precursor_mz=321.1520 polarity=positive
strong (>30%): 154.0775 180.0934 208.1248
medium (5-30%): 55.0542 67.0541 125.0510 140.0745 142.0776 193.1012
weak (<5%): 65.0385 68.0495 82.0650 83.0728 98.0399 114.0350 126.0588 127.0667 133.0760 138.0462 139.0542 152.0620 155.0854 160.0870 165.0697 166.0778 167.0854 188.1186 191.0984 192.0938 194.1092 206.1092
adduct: [M+H]+
neutral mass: 320.1449
candidate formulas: C16H18F2N4O (-0.5 ppm), C16H26F2S2 (+1.0 ppm), C8H22F2N6O3S (+1.6 ppm); 19 CHNOPSFCl formulas within 5 ppm
formula: C16H18F2N4O
smiles: CCc1ncnc(N2CCC(COc3ccc(F)cn3)C2)c1F
instrument: Orbitrap ID-X
collision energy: 60% (normalized)
